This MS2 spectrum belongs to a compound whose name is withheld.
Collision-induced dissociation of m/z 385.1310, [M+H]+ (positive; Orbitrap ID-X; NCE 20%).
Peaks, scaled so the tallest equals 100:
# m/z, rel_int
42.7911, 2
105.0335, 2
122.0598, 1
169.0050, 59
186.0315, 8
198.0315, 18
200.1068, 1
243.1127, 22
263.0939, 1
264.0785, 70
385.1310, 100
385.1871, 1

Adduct [M+H]+ -> M = 385.1310 - 1.0073 = 384.1237 Da
67 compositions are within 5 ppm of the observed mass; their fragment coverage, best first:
C20H21N2O4P -0.4 ppm, 99%
C19H17FN4O4 +0.9 ppm, 99%
C21H21ClN2O3 -0.9 ppm, 99%
Fragments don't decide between C21H21ClN2O3 and C20H21N2O4P here. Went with C21H21ClN2O3 (-0.9 ppm, RDBE 12).
Fragment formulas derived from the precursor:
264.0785 C14H15ClNO2+, loss of C7H7NO
243.1127 C14H15N2O2+, loss of C7H7ClO
198.0315 C9H9ClNO2+, loss of C12H13NO
186.0315 C8H9ClNO2+, loss of C13H13NO
169.0050 C8H6ClO2+, loss of C13H16N2O
Cleavage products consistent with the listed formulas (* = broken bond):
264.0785 *C1CC2CC1N(C(=O)c1ccc(Cl)cc1OC)C2
243.1127 *C(=O)N1CC2CC(NC(=O)c3ccccc3)C1C2
198.0315 *CN(*)C(=O)c1ccc(Cl)cc1OC
186.0315 *N(*)C(=O)c1ccc(Cl)cc1OC
The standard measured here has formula C21H21ClN2O3 and structure COc1cc(Cl)ccc1C(=O)N1CC2CC(NC(=O)c3ccccc3)C1C2.
Isomers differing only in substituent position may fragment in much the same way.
